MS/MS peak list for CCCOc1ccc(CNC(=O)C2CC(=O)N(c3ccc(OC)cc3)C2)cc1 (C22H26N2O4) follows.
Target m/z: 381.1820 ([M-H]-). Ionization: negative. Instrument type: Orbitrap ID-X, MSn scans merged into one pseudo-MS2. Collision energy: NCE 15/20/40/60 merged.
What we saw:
MAJOR (over 30%): 246.113 [C14H16NO3-]
MODERATE (5 to 30%): 41.998 [CNO-]; 55.019 [C3H3O-]; 97.017 [C4H3NO2-]; 118.030 [C7H4NO-]; 120.046 [C7H6NO-]; 218.118 [C13H16NO2-]
MINOR (up to 5%): 93.035 [C6H5O-]; 203.059 [C11H9NO3-]; 218.082 [C12H12NO3-]
